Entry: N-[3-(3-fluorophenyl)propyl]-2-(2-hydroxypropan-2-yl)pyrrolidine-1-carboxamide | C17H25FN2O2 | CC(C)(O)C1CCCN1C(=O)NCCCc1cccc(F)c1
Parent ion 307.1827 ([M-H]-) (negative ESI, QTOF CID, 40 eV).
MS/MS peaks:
(112.0761,100) (126.0914,24) (128.1073,13) (130.0411,4) (178.0663,4) (178.0705,4) (109.0462,3)
Ion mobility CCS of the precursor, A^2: 177.4
